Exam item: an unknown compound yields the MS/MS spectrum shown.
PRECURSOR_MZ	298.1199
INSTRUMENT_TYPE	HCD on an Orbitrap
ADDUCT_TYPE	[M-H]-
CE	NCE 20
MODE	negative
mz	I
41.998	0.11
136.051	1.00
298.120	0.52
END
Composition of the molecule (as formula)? C16H17N3O3. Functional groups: carboxylic acid, amide, benzene ring, pyrimidine. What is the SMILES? Cc1cc(C(=O)NCC(Cc2ccccc2)C(=O)O)ncn1.
